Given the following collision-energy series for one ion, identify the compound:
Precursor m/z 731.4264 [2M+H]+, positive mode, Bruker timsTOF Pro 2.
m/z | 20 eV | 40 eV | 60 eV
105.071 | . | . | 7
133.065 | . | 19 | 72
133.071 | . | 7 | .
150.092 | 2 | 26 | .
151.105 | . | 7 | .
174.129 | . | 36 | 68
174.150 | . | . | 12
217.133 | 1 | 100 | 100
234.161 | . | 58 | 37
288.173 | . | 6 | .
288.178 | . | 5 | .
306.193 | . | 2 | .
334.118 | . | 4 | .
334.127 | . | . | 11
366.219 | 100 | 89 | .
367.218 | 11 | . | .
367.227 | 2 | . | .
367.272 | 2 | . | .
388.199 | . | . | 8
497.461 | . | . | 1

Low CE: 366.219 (C22H28N3O2+) most intense. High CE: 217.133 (C13H17N2O+) most intense.
formula: C22H27N3O2
smiles: CC(NC(=O)NC1c2ccccc2CC1O)c1cccc(N2CCCC2)c1
